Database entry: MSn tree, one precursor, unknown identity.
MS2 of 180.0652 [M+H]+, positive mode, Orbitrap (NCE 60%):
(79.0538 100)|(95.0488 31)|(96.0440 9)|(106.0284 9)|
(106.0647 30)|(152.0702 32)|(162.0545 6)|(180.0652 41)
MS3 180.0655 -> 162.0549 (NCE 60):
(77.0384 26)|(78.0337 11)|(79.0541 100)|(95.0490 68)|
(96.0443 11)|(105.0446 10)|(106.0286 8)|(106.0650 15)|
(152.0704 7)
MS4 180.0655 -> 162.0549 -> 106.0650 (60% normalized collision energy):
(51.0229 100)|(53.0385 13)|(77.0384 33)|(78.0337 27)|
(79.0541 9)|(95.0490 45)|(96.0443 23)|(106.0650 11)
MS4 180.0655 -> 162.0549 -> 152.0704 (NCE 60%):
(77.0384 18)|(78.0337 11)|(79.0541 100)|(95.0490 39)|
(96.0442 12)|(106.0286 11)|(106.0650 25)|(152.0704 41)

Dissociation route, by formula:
C9H10NO3+ -(H2O)-> C9H8NO2+ -(C2O2)-> C7H8N+
Formula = C9H9NO3
Smiles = O=C(O)c1cc2c([nH]c1=O)CCC2
